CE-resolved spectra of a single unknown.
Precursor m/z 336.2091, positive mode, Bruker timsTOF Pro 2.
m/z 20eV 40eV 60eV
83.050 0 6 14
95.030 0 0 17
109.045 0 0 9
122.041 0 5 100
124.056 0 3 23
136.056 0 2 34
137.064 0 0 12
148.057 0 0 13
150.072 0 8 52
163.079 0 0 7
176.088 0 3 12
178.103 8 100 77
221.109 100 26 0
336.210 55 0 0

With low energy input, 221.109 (C12H14FN2O+) is the prominent product ion; with high energy input, 122.041 (C7H5FN+) is.
- So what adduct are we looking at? [M+H]+
- Formula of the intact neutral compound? C18H26FN3O2
- Any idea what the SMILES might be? C1CC(CN(C)C(=O)NC2CCCN(c3ccccc3F)C2)CO1
